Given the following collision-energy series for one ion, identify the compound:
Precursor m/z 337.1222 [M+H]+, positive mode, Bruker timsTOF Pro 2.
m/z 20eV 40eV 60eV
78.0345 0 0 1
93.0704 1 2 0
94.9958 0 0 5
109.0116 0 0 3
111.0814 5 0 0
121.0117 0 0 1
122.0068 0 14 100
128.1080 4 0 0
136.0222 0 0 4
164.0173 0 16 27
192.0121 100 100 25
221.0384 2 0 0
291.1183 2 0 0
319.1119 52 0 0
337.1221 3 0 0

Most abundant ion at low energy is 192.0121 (C9H6NO2S+); at high energy it is 122.0068 (C6H4NS+).
formula: C16H20N2O4S
smiles: CC(C)CC(CNC(=O)c1ccc2c(c1)NC(=O)CS2)C(=O)O
